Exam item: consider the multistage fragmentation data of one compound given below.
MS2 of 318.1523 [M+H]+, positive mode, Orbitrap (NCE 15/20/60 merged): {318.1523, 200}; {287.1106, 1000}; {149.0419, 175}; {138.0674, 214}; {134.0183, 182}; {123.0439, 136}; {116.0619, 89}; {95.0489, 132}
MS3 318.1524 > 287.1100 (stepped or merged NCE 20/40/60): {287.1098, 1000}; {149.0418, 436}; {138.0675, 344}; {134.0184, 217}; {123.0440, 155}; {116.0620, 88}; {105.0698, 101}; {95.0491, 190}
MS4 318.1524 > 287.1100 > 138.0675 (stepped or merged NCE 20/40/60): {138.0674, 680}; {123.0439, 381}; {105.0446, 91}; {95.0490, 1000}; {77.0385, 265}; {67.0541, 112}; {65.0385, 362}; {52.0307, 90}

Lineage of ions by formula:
C18H24NO2S+ -(CH5N)-> C17H19O2S+ -(C9H9S)-> C8H10O2+
Question: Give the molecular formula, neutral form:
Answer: C18H23NO2S
Question: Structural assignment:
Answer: CNC(C)Cc1ccccc1Sc1ccc(OC)c(OC)c1
